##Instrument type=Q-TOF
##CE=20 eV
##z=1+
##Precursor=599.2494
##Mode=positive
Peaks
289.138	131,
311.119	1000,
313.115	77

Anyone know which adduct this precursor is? [2M+Na]+
Write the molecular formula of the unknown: C16H20N2OS
Main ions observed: 311.119 C16H20N2NaOS+
Index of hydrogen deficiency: 8
